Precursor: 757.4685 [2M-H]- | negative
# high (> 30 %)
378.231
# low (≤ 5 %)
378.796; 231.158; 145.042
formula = C22H29N5O
fragments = 378.231 C22H28N5O-
rdbe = 11
smiles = C1(c2nc(C3CCCN(Cc4ccc(OC)c(C#N)c4)C3)n[nH]2)CCCCC1
instrument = Bruker timsTOF Pro 2
collision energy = stepped 20/40/60 eV
ccs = 276.4
